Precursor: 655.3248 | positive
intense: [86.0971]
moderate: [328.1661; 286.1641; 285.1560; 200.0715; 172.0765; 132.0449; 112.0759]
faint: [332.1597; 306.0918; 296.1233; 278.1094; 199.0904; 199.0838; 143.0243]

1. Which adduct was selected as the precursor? [2M+H]+
2. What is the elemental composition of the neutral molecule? C18H21N3O3
3. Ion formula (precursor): C36H43N6O6+
4. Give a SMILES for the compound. CC1CCN(C(=O)NCc2cccc(NC(=O)c3ccco3)c2)C1
5. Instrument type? Bruker timsTOF Pro 2
6. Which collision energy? 60 eV
7. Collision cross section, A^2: 240.8
